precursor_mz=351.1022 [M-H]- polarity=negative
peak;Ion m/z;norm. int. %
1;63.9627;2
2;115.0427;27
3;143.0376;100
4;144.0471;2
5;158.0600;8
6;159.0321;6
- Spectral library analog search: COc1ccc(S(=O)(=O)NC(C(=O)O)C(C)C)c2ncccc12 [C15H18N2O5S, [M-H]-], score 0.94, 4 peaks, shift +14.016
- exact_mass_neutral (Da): 352.1093
- Which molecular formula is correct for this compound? C16H20N2O5S
- State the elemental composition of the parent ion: C16H19N2O5S-
- Precursor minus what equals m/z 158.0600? C6H11NO4S
- SMILES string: C(C)(CC)N(CC(=O)O)S(=O)(=O)c1ccc(OC)c2cccnc12
- Title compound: 2-[N-(butan-2-yl)-5-methoxyquinoline-8-sulfonamido]acetic acid
- Instrument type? Bruker timsTOF Pro 2
- Energy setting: 60 eV
- Collision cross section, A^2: 183.5
